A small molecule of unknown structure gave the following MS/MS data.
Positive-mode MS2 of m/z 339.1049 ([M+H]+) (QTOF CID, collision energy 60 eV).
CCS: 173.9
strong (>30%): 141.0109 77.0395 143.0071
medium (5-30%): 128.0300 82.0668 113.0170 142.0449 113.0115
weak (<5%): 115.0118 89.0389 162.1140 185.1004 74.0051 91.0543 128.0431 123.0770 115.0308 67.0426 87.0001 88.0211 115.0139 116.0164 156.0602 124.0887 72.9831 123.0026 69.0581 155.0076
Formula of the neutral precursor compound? C15H19ClN4OS
Structure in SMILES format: Cc1nsc(N2CCCN(Cc3cc(O)cc(Cl)c3)CC2)n1
